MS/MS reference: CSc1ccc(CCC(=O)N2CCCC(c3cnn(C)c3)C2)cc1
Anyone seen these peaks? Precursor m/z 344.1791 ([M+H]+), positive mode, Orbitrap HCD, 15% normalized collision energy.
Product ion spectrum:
S (>30%): m/z 344.1789 [C19H26N3OS+]
M (5-30%): m/z 166.1339 [C9H16N3+]
W (<5%): m/z 70.0650 [C4H8N+]
